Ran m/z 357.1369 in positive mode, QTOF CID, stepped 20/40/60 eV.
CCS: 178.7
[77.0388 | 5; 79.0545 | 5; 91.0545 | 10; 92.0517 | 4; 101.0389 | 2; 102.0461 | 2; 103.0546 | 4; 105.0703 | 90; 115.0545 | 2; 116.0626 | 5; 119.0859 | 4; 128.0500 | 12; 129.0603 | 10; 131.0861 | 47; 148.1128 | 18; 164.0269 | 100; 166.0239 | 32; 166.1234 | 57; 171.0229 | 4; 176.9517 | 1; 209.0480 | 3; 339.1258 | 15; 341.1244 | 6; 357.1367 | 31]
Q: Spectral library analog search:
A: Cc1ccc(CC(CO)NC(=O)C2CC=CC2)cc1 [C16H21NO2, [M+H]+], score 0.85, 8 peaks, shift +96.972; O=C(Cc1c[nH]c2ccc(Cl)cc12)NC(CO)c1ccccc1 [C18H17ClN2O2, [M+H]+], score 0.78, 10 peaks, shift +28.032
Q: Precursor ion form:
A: [M+H]+
Q: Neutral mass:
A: 356.1292
Q: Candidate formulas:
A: C12H23Cl2FN6O (+0.5 ppm), C20H21ClN2O2 (+1.3 ppm), C16H19F3N4S (+3.9 ppm), C18H25FO2S2 (+4.6 ppm), C14H21F4N2O2P (+5.5 ppm); 79 CHNOPSFCl formulas within 10 ppm
Q: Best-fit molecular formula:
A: C20H21ClN2O2
Q: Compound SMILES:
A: Cc1cccc(CC(CO)NC(=O)Cc2c[nH]c3ccc(Cl)cc23)c1
